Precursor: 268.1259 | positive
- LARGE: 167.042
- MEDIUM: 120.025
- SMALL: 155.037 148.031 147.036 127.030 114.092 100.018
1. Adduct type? [M+H]+
2. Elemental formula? C13H15F2N3O
3. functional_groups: amide, aniline nitrogen, nitrile, benzene ring, aryl fluoride
4. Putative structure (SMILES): CCCNC(=O)CCNc1c(F)cc(C#N)cc1F
5. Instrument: Bruker timsTOF Pro 2
6. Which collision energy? 40 eV
7. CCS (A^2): 163.9
